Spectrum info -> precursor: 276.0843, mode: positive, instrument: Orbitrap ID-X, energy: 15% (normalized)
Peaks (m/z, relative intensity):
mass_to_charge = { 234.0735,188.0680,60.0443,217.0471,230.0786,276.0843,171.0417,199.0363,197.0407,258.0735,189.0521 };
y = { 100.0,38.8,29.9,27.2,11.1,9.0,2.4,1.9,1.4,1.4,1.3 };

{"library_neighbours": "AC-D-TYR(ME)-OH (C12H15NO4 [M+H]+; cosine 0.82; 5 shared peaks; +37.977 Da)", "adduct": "[M+H]+", "neutral_mass": "275.0769", "formula": "C12H12F3NO3", "neutral_losses": "C2H2O (ketene) to 234.0735", "smiles": "CC(=O)NC(C)(C(=O)O)c1cccc(C(F)(F)F)c1"}
